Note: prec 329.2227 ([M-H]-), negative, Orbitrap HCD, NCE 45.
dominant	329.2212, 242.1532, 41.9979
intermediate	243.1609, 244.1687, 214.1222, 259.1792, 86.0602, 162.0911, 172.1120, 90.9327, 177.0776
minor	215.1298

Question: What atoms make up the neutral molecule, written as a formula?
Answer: C20H30N2O2
Question: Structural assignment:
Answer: CC(C)NC(=O)C1(c2ccc(NC(=O)C(C)C)cc2)CCCCC1
